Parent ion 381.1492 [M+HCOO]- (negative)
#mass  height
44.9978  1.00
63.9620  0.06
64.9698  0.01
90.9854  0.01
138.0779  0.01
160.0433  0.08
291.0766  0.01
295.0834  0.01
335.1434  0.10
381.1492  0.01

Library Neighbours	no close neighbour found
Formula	C17H24N2O3S
Smiles	CC(C)c1ccccc1CNC(=O)N1CC2CCS(=O)(=O)C2C1
Instrument	Orbitrap ID-X
Collision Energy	NCE 15/20/60 merged
